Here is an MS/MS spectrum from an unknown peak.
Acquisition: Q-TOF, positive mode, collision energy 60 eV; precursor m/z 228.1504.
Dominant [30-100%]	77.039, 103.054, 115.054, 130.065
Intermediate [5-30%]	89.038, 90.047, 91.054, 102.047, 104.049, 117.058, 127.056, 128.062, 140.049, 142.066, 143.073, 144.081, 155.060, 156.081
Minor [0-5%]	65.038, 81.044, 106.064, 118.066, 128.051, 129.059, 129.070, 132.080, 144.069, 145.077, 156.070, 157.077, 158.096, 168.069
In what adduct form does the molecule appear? [M+H-H2O]+
Formula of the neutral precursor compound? C14H19N3O
Resolved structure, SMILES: c1ccnn1CCC(C)Nc1cccc(CO)c1
What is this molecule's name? (3-{[4-(1H-pyrazol-1-yl)butan-2-yl]amino}phenyl)methanol
